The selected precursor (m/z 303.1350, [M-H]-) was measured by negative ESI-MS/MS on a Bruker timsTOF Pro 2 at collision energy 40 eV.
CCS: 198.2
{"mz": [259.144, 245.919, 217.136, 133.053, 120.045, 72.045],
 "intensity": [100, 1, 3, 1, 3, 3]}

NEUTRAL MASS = 304.1423
CANDIDATE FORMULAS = C16H20N2O4 (-0.1 ppm), C9H17FN8O3 (+5.0 ppm), C19H19F3 (-5.3 ppm); 30 CHNOPSFCl formulas within 10 ppm
FORMULA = C16H20N2O4
PRECURSOR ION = C16H19N2O4-
FRAGMENTS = 259.144 C15H19N2O2-; 217.136 C13H17N2O-; 120.045 C7H6NO-
SMILES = CC(=O)N(C)C1CCN(C(=O)c2ccc(C(=O)O)cc2)CC1
